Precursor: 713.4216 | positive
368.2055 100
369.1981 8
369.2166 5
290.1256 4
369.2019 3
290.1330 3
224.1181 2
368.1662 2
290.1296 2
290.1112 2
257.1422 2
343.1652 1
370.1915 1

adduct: [2M+Na]+
neutral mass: 345.2165
formula: C18H27N5O2
groups: amide, urea, piperidine, pyrazole
smiles: O=C(NC1CCCC1)N1CCCC(C(=O)N2CCc3[nH]ncc3C2)C1
instrument: Bruker timsTOF Pro 2
collision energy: 60 eV
ccs: 265.6
